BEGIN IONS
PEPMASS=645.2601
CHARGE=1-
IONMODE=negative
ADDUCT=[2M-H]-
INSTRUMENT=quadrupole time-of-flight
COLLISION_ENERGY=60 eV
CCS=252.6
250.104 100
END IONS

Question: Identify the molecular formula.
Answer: C17H19F2NO3
Question: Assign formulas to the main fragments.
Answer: 250.104 C14H14F2NO-
Question: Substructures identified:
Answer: carboxylic acid, amide, benzene ring, aryl fluoride
Question: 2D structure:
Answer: O=C(O)CCN(Cc1ccc(F)c(F)c1)C(=O)C1C2CCCC21
